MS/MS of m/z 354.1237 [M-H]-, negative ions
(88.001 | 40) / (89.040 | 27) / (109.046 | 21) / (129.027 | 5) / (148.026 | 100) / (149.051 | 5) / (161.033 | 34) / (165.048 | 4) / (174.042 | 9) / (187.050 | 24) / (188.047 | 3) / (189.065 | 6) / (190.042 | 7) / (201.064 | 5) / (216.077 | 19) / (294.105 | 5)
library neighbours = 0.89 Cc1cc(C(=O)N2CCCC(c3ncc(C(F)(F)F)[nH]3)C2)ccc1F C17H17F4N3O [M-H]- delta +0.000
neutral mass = 355.1308
candidate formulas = C17H17F4N3O (+0.6 ppm), C15H14FN9O (+1.2 ppm), C16H22ClN3O4 (+3.1 ppm); 72 CHNOPSFCl formulas within 10 ppm
formula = C17H17F4N3O
fragments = 161.033 C6H4F3N2-; 148.026 C5H3F3N2-; 89.040 C7H5-
name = 1-(2-fluoro-5-methylbenzoyl)-3-[5-(trifluoromethyl)-1H-imidazol-2-yl]piperidine
smiles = Cc1ccc(F)c(C(=O)N2CCCC(c3ncc(C(F)(F)F)[nH]3)C2)c1
instrument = Bruker timsTOF Pro 2
collision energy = 60 eV
ccs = 186.5
